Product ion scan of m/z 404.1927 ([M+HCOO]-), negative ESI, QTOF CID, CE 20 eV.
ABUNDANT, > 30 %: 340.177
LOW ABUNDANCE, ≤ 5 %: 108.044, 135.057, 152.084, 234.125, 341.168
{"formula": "C18H25N5O3", "fragments": "340.177 C18H22N5O2-, 234.125 C12H16N3O2-, 108.044 C6H6NO-", "smiles": "Cn1nccc1CCC(=O)N1CCCC(O)(Cc2nc(C3CC3)no2)C1"}
